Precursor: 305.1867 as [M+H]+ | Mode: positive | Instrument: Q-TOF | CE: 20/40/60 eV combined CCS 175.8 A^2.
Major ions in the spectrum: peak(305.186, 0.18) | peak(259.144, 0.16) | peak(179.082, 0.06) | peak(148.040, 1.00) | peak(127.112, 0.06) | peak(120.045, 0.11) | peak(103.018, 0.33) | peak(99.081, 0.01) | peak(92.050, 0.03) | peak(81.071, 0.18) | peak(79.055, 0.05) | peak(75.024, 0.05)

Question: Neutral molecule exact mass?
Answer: 304.1787
Question: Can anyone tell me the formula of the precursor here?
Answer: C17H25N2O3+
Question: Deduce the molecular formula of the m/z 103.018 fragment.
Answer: C7H3O+
Question: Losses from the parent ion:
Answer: C2H6O (ethanol) to 259.144
Question: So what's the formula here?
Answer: C17H24N2O3
Question: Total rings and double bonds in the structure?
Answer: 7
Question: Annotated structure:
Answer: CCOC1CC(N(C)C(=O)c2ccc(C(N)=O)cc2)C1(C)C
